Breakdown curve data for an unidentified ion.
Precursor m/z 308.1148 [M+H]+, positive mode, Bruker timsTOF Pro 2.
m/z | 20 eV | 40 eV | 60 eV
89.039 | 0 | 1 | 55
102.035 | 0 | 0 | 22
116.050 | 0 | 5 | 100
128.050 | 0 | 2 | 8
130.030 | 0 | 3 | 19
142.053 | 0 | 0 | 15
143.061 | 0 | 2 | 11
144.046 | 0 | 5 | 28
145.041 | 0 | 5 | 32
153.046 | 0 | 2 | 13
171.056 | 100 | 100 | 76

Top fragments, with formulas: 171.056 C10H7N2O+, 153.046 C10H5N2+, 143.061 C9H7N2+, 142.053 C9H6N2+, 102.035 C7H4N+, 89.039 C7H5+
Formula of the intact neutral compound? C16H13N5O2
Q: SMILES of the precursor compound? c1(-n2cccn2)ccccc1C(=O)Nc1cccc(C(N)=O)n1
Putative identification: 6-[2-(1H-pyrazol-1-yl)benzamido]pyridine-2-carboxamide
